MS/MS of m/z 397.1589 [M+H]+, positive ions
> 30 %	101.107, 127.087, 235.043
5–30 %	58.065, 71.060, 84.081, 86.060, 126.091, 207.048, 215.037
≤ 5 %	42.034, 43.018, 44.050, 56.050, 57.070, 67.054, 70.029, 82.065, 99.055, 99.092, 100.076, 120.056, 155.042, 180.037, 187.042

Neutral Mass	396.1522
Formula	C17H19F3N6O2
Fragments	235.043 C10H5F2N4O+; 127.087 C6H11N2O+; 101.107 C5H13N2+; 84.081 C5H10N+; 71.060 C3H7N2+
Name	4-acetyl-2-methyl-N-{1-[3-(trifluoromethyl)pyridin-2-yl]-1H-pyrazol-3-yl}piperazine-1-carboxamide
Smiles	c1ccnc(-n2ccc(NC(=O)N3CCN(C(C)=O)CC3C)n2)c1C(F)(F)F
Instrument	Orbitrap ID-X
Collision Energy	NCE 60
